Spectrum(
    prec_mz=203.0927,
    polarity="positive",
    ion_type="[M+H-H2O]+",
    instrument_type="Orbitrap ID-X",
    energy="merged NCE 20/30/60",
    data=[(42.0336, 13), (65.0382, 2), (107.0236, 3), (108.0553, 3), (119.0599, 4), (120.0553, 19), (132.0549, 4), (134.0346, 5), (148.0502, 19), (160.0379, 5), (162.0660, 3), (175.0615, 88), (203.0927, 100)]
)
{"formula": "C10H12N4O2", "smiles": "CCn1cc(C(=O)O)c(-c2cnn(C)c2)n1"}
